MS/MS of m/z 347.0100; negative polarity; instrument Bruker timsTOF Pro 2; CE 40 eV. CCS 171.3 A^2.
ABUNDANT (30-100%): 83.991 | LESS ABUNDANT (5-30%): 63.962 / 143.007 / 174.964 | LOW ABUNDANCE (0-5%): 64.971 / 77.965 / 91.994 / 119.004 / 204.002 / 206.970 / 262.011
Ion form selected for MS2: [M-H]-
Identify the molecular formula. C13H14ClFN2O2S2
Output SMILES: CCC(NS(=O)(=O)Cc1ccc(F)c(Cl)c1)c1nccs1
